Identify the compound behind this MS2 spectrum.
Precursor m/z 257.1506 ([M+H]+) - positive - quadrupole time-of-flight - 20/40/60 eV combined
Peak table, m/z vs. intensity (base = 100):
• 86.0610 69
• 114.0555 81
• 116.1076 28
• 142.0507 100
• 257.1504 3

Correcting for [M+H]+, the parent compound comes out at 257.1506 - 1.0073 = 256.1433 Da.
How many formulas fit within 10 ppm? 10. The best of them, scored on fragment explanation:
C12H20N2O4 +4.0 ppm, 100%
C10H22F2N2OS +4.8 ppm, 71%
C10H17FN6O -5.7 ppm, 64%
C7H21ClN6O2 +7.3 ppm, 46%
Peak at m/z 114.0555: consistent with C5H8NO2+ from C12H20N2O4, impossible for C10H22F2N2OS.
Most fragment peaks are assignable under C12H20N2O4, so it is kept (+4.0 ppm, RDBE 4).
Working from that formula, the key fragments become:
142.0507 C6H8NO3+, loss of C6H13NO
116.1076 C6H14NO+, loss of C6H7NO3
114.0555 C5H8NO2+, loss of C7H13NO2
86.0610 C4H8NO+, loss of C8H13NO3
Assigned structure CC1COCCN(C(=O)CN2CCOCC2=O)C1; molecular formula C12H20N2O4.
